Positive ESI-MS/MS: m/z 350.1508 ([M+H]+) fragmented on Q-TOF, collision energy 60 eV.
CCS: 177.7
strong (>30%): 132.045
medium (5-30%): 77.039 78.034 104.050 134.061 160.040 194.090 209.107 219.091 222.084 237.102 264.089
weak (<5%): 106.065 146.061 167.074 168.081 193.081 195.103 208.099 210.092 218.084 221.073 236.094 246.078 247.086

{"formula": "C20H19N3O3", "smiles": "Cc1ccc2oc(C(=O)Nc3cccc(CN4CCCC4=O)c3)cc2n1", "name": "5-methyl-N-{3-[(2-oxopyrrolidin-1-yl)methyl]phenyl}furo[3,2-b]pyridine-2-carboxamide"}
